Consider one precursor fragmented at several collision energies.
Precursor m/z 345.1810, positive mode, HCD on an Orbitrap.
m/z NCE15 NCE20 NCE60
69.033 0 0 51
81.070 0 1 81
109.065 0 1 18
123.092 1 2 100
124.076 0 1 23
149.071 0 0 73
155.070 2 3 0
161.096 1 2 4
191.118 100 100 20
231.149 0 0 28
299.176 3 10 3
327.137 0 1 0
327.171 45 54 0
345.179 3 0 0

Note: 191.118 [C11H15N2O+] is the top peak at low CE, replaced by 123.092 [C7H11N2+] once the energy is high.
1. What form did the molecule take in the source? [M+H]+
2. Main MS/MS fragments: 327.171 C19H23N2O3+; 299.176 C18H23N2O2+; 231.149 C14H19N2O+; 191.118 C11H15N2O+; 149.071 C8H9N2O+; 124.076 C7H10NO+; 123.092 C7H11N2+; 109.065 C7H9O+
3. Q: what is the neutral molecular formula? C19H24N2O4
4. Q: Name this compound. 2-[({3-[(cyclopropylcarbonyl)amino]-2-methylphenyl}amino)carbonyl]cyclohexanecarboxylic acid
5. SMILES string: Cc1c(NC(=O)C2CC2)cccc1NC(=O)C1CCCCC1C(=O)O
